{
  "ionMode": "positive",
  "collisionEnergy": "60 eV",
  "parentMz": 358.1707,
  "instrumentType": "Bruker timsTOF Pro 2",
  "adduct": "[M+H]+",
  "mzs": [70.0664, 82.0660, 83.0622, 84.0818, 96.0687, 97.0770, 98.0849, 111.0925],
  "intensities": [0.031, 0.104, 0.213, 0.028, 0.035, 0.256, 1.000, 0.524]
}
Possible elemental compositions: C16H30Cl2FNO2 (-0.9 ppm), C18H23N5OS (+3.1 ppm), C14H25F2NO7 (+9.8 ppm); 53 CHNOPSFCl formulas within 10 ppm
Deduce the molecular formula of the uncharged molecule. C18H23N5OS
Please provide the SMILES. O=C(CN1CCN(Cc2nnc(-c3ccccc3)s2)CC1)NC1CC1
What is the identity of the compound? N-cyclopropyl-2-{4-[(5-phenyl-1,3,4-thiadiazol-2-yl)methyl]piperazin-1-yl}acetamide
